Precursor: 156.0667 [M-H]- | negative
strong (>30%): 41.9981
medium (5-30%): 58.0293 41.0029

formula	C7H11NO3
fragments	58.0293 C2H4NO-, 41.9981 CNO-, 41.0029 C2HO-
smiles	O=C(O)CC1CCCC(=O)N1
name	2-(6-oxopiperidin-2-yl)acetic acid
instrument	Orbitrap ID-X
collision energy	NCE 60
